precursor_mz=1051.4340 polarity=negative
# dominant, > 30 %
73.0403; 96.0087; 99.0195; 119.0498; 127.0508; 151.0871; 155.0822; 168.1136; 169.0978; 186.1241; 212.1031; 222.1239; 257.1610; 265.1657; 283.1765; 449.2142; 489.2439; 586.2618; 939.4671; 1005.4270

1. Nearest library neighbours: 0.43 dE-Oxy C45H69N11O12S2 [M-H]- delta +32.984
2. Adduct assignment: [M+HCOO]-
3. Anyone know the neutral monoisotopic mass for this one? 1006.4365
4. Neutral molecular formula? C43H66N12O12S2
5. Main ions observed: 222.1239 C11H16N3O2-, 186.1241 C8H16N3O2-, 73.0403 C2H5N2O-
6. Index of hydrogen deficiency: 17
7. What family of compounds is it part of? Carboxylic acids and derivatives / Amino acids, peptides, and analogues
8. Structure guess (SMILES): N1C(=O)C(CC(N)=O)NC(=O)C(CCC(N)=O)NC(=O)C(C(C)CC)NC(=O)C(Cc2ccc(O)cc2)NC(=O)C(N)CSSCC1C(=O)N1CCCC1C(=O)NC(CC(C)C)C(=O)NCC(N)=O
9. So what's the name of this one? oxystin
10. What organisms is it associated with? Oxystelma esculentum
11. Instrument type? Orbitrap ID-X
12. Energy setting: stepped or merged NCE 15/20/60
